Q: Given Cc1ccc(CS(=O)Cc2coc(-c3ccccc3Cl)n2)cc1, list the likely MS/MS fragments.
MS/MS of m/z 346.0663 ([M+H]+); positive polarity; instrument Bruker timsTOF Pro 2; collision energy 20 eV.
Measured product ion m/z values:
105.0707=1.000 | 137.0428=0.138 | 192.0218=0.096 | 193.0287=0.082 | 346.0661=0.051
CCS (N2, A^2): 166.1
